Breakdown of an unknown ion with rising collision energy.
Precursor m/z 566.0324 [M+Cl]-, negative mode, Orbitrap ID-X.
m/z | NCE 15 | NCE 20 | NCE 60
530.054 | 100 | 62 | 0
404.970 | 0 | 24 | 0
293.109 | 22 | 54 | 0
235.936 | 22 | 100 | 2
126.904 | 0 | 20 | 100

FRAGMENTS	530.054 C21H20F3IN3O2-
FORMULA	C21H21F3IN3O2
CLASS	Benzenoids > Benzene and substituted derivatives > Benzoic acids and derivatives
SMILES	c1(F)c(F)ccc(C(=O)N2CC(O)(C3CCCCN3)C2)c1Nc1ccc(I)cc1F
NAME	Cobimetinib
